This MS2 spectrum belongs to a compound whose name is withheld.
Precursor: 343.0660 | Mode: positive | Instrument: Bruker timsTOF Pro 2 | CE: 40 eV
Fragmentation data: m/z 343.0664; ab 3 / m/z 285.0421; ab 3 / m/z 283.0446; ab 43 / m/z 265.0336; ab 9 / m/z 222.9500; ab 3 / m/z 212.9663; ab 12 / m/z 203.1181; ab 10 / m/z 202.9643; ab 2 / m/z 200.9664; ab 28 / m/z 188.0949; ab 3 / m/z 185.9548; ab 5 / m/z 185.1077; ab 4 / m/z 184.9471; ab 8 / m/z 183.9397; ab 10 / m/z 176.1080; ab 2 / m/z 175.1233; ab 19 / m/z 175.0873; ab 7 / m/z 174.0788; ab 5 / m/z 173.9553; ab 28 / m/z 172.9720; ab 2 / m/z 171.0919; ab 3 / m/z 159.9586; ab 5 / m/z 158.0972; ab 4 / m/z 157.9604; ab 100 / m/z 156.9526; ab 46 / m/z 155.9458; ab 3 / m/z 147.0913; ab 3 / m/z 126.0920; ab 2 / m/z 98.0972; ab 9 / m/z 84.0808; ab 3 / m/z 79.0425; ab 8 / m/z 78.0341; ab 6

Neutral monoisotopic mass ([M+H]+): 343.0660 - 1.0073 = 342.0587 Da
Elemental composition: C14H19BrN2O3, +2.4 ppm, RDBE 6.
Candidate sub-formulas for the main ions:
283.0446 C12H16BrN2O+, loss of C2H4O2
212.9663 C7H6BrN2O+, loss of C7H14O2
203.1181 C12H15N2O+, loss of C2H5BrO2
200.9664 C6H6BrN2O+, loss of C8H14O2
175.1233 C11H15N2+, loss of C3H5BrO3
157.9604 C5H5BrN+, loss of C9H15NO3
156.9526 C5H4BrN+, loss of C9H16NO3
Compound: CCC(CC)C(NC(=O)c1ccncc1Br)C(=O)OC; Formula: C14H19BrN2O3
